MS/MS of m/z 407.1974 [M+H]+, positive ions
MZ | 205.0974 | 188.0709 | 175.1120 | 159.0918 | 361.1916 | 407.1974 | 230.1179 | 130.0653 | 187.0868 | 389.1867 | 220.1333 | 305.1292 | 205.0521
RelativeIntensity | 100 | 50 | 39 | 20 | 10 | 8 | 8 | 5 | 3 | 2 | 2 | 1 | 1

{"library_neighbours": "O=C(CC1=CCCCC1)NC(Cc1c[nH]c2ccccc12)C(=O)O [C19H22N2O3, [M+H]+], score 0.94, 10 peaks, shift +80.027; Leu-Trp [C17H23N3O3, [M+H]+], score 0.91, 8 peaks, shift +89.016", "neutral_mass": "406.1893", "formula": "C24H26N2O4", "class": "Carboxylic acids and derivatives", "smiles": "CC1(C)CCc2cc(CC(=O)NC(Cc3c[nH]c4ccccc34)C(=O)O)ccc2O1", "instrument": "Orbitrap ID-X", "collision_energy": "NCE 20%"}
